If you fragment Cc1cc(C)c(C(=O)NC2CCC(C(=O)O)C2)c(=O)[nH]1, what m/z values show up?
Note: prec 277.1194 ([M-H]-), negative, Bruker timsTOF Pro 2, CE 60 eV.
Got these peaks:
80.050 420
81.034 219
82.029 92
103.039 31
104.050 133
105.046 34
110.061 95
122.061 999
128.071 639
147.056 570
148.039 35
Ion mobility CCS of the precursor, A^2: 167.2
